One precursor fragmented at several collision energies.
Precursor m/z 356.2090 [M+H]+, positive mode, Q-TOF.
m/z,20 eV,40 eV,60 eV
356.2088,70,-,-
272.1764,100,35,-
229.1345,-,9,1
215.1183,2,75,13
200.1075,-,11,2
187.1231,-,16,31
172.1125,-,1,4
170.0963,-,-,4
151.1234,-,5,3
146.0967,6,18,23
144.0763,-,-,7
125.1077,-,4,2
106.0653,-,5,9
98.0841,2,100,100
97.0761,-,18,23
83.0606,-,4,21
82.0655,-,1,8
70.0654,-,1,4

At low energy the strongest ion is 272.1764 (C16H22N3O+), but at high energy 98.0841 (C5H10N2+) outgrows it.
Which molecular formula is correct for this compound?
C19H25N5O2
Structural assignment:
Cc1nnc(CN2CCN(C3CCCN(c4ccccc4)C3=O)CC2)o1
